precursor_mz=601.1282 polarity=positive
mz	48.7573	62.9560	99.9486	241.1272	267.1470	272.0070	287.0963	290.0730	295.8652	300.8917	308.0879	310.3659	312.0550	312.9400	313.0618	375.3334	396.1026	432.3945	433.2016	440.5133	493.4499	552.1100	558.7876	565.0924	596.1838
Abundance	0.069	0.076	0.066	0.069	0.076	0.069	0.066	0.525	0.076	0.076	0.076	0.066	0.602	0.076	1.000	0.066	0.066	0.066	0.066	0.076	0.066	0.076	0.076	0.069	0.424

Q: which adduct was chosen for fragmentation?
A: [2M+Na]+
Q: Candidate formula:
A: C14H12FN3OS
Q: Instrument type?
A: Bruker timsTOF Pro 2
Q: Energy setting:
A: stepped 20/40/60 eV
Q: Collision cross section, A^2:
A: 216.8
